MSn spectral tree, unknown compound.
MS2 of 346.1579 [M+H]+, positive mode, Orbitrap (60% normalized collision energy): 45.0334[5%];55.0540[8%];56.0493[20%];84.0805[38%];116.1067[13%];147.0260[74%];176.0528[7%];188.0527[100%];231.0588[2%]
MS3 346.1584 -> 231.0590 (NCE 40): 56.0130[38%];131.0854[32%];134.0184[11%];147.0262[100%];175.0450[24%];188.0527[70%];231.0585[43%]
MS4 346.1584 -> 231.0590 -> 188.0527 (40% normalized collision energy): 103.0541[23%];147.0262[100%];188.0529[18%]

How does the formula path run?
C18H24N3O2S+ -(C6H13NO)-> C12H11N2OS+ -(CHNO)-> C11H10NS+
{"formula": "C18H23N3O2S", "smiles": "COCC1CCN(C(=O)NCc2ccc(-c3csc(C)n3)cc2)C1"}
